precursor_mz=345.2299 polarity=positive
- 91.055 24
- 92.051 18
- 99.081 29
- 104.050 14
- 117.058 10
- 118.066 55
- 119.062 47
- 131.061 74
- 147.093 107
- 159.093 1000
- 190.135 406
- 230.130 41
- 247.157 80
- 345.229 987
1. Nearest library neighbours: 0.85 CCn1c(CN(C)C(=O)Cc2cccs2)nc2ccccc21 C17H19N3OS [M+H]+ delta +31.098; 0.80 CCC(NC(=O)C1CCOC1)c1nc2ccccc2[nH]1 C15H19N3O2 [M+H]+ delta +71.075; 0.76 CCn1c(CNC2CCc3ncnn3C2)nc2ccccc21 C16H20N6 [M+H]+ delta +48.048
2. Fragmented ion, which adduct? [M+H]+
3. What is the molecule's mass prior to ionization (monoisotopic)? 344.2212
4. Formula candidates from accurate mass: C9H29FN10OS (-1.3 ppm), C13H30F2N4O4 (-2.6 ppm), C19H28N4O2 (+4.1 ppm), C14H26F2N8 (-6.5 ppm), C14H28F4N4O (+7.8 ppm); 22 CHNOPSFCl formulas within 10 ppm
5. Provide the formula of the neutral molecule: C19H28N4O2
6. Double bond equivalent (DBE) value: 8
7. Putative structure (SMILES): CCn1c(CN(C)C(=O)CNC(=O)CC(C)(C)C)nc2ccccc21
8. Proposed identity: N-({[(1-ethyl-1H-1,3-benzodiazol-2-yl)methyl](methyl)carbamoyl}methyl)-3,3-dimethylbutanamide
9. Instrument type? Bruker timsTOF Pro 2
10. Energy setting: 20/40/60 eV combined
